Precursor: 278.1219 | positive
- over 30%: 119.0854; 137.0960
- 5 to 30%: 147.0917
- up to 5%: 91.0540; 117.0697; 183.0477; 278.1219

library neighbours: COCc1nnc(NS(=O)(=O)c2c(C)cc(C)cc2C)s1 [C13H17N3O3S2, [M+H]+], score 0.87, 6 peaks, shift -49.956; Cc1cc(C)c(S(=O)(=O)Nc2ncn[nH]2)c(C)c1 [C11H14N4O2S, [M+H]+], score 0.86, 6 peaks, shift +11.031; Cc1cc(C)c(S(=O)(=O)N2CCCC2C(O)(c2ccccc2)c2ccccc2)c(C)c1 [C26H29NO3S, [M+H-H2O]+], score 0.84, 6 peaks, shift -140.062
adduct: [M+H]+
formula: C15H19NO2S
groups: benzene ring
smiles: Cc1cc(C)c(S(=O)(=O)n2cc(C)cc2C)c(C)c1
instrument: Orbitrap ID-X
collision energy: NCE 30%
